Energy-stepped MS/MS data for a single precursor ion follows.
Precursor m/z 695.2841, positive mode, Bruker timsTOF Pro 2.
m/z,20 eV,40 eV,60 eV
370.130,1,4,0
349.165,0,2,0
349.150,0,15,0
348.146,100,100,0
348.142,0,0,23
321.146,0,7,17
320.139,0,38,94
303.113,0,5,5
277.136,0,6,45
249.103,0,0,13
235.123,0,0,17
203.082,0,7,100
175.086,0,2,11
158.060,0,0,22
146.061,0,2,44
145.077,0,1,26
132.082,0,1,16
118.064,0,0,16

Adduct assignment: [2M+H]+. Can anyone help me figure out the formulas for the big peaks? 348.146 C19H18N5O2+, 158.060 C10H8NO+, 146.061 C9H8NO+, 145.077 C9H9N2+, 132.082 C9H10N+, 118.064 C8H8N+. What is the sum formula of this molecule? C19H17N5O2. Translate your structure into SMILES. Cc1cccc(-n2cc(C(=O)N3CCNC(=O)c4ccccc43)nn2)c1.
